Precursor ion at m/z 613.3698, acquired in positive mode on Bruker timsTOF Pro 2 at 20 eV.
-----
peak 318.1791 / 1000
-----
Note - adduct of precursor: [2M+Na]+
Elemental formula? C15H25N3O3
Fragment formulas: 318.1791 C15H25N3NaO3+
